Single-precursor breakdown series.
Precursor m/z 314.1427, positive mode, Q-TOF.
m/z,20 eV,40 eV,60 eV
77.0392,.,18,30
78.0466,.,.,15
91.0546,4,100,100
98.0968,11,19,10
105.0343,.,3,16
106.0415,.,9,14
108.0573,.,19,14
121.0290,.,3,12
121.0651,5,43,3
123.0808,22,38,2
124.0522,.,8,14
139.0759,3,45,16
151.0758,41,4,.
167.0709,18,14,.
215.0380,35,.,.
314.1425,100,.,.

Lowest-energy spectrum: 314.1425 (C15H24NO4S+) on top. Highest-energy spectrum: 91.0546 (C7H7+) on top.
Give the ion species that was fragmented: [M+H]+. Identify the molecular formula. C15H23NO4S. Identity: 1-(2,5-dimethoxy-4-methylbenzenesulfonyl)-3-methylpiperidine. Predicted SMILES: c1c(C)c(OC)cc(S(=O)(=O)N2CCCC(C)C2)c1OC.
